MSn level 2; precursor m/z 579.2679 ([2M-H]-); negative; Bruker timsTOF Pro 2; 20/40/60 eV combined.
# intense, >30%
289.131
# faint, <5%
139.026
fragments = 289.131 C14H17N4O3-; 139.026 C4H3N4O2-
formula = C14H18N4O3
rdbe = 8
groups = amide; methoxy; benzene ring
smiles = COc1ccc(C(C)(C)C(=O)NCc2n[nH]c(=O)[nH]2)cc1
